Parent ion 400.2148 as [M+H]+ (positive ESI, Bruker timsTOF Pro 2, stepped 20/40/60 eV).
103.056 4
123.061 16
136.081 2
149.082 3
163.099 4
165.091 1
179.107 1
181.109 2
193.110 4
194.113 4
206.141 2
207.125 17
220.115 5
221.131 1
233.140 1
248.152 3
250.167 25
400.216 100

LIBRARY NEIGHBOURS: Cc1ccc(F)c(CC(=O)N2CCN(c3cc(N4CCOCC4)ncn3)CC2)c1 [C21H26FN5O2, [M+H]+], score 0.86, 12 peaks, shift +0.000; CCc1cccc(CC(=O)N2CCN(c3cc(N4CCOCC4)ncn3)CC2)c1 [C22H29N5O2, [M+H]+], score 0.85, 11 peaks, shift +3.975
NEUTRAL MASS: 399.2071
FORMULA: C21H26FN5O2
FRAGMENTS: 220.115 C13H15FNO+, 123.061 C8H8F+
SMILES: CC(C(=O)N1CCN(c2cc(N3CCOCC3)ncn2)CC1)c1ccccc1F
